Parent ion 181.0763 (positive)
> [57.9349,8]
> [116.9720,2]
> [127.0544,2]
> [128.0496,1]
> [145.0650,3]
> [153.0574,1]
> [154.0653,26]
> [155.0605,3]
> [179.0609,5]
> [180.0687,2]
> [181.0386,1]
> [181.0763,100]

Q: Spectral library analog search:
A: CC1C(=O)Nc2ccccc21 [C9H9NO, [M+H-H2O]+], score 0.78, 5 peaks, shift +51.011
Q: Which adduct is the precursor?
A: [M+H]+
Q: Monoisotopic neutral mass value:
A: 180.0687
Q: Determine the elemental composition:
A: C12H8N2
Q: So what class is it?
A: Organoheterocyclic compounds > Phenanthrolines
Q: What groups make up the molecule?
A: benzene ring, pyridine
Q: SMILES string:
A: c1ccc2ccc3cccnc3c2n1
Q: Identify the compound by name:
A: 1,10-phenanthroline
Q: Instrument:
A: Orbitrap ID-X
Q: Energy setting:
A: NCE 60
